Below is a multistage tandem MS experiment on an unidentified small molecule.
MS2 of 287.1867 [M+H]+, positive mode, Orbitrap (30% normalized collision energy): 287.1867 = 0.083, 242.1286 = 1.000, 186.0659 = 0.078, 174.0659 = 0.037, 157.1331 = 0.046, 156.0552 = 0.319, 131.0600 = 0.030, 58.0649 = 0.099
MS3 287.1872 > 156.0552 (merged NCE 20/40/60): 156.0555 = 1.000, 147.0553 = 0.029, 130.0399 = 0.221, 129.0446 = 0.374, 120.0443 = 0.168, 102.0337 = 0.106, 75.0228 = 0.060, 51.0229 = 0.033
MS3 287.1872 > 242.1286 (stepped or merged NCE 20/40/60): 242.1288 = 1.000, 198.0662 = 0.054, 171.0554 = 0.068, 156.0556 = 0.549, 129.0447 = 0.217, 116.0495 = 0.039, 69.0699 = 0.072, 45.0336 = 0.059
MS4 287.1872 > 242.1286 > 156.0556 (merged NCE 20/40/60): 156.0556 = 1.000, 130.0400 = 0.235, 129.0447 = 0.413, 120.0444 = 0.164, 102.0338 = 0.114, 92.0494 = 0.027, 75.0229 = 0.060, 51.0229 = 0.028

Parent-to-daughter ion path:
C16H23N4O+ -(C7H17NO)-> C9H6N3+
C16H23N4O+ -(C2H7N)-> C14H16N3O+ -(C5H10O)-> C9H6N3+
1. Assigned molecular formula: C16H22N4O
2. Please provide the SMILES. CC(C)C(CN(C)C)NC(=O)c1nncc2ccccc12
